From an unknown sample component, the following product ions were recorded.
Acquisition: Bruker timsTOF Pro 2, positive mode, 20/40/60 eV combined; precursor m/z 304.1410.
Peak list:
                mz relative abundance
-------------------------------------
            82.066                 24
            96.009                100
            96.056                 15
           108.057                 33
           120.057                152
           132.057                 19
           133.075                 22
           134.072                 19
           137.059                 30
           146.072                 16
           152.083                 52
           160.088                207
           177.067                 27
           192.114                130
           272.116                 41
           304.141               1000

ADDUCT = [M+H]+
FORMULA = C14H17N5O3
SMILES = COC1CC(CNC(=O)c2cocn2)N(c2ccncn2)C1
